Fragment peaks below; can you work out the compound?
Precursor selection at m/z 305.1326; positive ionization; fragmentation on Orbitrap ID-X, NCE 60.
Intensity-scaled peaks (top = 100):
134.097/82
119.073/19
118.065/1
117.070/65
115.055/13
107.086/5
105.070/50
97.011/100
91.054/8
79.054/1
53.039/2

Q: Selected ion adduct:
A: [M+H]+
Q: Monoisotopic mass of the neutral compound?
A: 304.1245
Q: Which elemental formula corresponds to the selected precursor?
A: C16H21N2O2S+
Q: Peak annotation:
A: 134.097 C9H12N+, 117.070 C9H9+, 97.011 C5H5S+
Q: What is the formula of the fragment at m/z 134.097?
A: C9H12N+
Q: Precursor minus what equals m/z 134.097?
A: C7H9NO2S
Q: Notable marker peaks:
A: 91.054 = benzyl/tropylium
Q: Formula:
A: C16H20N2O2S
Q: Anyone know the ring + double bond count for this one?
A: 8
Q: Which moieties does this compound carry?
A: methoxy, urea, benzene ring, thiophene
Q: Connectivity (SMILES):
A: COC(CNC(=O)NCc1cccs1)c1ccccc1C
